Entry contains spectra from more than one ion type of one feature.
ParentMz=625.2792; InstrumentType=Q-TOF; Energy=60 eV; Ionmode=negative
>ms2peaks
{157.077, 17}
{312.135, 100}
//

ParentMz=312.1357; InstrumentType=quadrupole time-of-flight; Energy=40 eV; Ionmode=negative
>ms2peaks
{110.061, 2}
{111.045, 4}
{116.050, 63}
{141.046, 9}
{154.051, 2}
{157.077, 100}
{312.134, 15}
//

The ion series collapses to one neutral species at 313.1432 from 625.2792 as [2M-H]-; 313.1430 from 312.1357 as [M-H]-.
{"formula": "C17H19N3O3", "fragments": "from the [2M-H]- precursor, 312.135 C17H18N3O3-; 157.077 C10H9N2-", "smiles": "Cc1nn(-c2ccccc2)cc1C(=O)NC1CCC(C(=O)O)C1"}
